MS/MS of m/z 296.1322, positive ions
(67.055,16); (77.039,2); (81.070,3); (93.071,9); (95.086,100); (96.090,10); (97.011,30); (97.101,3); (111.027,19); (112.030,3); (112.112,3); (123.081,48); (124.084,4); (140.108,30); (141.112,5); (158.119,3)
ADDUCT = [M+H]+
FORMULA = C15H21NO3S
FRAGMENTS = 140.108 C8H14NO+, 123.081 C8H11O+, 95.086 C7H11+
SMILES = O=C(CCc1ccsc1)NC1CCCCCC1C(=O)O
NAME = 2-[3-(thiophen-3-yl)propanamido]cycloheptane-1-carboxylic acid
INSTRUMENT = Bruker timsTOF Pro 2
COLLISION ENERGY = 40 eV
CCS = 162.2
